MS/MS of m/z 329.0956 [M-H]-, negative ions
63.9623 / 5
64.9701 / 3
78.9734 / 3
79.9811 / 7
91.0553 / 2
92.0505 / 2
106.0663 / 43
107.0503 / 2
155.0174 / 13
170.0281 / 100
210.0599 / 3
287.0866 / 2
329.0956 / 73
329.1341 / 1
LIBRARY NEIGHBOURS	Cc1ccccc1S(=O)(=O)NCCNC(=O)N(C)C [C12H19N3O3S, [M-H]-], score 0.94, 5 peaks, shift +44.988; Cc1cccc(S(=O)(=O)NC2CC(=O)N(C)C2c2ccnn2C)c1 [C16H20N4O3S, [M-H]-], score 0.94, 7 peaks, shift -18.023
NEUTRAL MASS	330.1038
FORMULA	C17H18N2O3S
SMILES	Cc1ccc(S(=O)(=O)NC2CC(=O)N(c3ccccc3)C2)cc1
INSTRUMENT	Orbitrap ID-X
COLLISION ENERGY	stepped or merged NCE 20/45/60
